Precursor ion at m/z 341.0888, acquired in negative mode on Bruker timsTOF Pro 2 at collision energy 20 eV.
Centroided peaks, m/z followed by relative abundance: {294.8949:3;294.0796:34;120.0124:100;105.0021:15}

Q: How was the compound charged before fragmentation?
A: [M-H]-
Q: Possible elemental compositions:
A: C14H16F2N4O2S (-0.4 ppm), C13H15FN4O6 (-4.3 ppm), C14H19N2O6P (-5.8 ppm); 88 CHNOPSFCl formulas within 10 ppm
Q: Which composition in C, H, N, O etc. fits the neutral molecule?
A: C14H16F2N4O2S
Q: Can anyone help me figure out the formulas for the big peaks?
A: 120.0124 C3H6NO2S-; 105.0021 C3H5O2S-
Q: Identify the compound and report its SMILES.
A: n1nc(CNS(=O)(=O)C2CC2)cn1C(C)c1ccc(F)cc1F
